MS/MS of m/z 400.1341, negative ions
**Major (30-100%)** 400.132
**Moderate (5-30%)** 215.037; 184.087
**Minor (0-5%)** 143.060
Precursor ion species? [M-H]-. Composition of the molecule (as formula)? C20H23N3O4S. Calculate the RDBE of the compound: 11. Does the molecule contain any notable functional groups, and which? methoxy; sulfonamide; benzene ring; imidazole. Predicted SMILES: COc1cc(S(=O)(=O)NC(C)c2ccc(-n3ccnc3)cc2)c(OC)cc1C. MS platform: Orbitrap ID-X. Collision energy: 20% (normalized).
